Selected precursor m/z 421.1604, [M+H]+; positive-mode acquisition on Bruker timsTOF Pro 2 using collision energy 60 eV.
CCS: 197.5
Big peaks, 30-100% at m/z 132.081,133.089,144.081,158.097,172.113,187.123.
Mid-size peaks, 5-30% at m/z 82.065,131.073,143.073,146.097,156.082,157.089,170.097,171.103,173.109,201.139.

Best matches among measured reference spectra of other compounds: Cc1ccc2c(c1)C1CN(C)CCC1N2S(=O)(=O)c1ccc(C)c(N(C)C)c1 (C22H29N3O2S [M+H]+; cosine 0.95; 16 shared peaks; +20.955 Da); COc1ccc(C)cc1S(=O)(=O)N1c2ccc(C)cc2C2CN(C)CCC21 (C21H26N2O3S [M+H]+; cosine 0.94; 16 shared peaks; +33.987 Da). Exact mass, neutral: 420.1519. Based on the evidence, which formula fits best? C21H25FN2O4S. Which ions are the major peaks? 187.123 C12H15N2+; 158.097 C11H12N+; 146.097 C10H12N+; 144.081 C10H10N+; 143.073 C10H9N+; 133.089 C9H11N+; 132.081 C9H10N+; 131.073 C9H9N+. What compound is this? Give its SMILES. COc1cc(F)c(S(=O)(=O)N2c3ccc(C)cc3C3CN(C)CCC32)cc1OC.
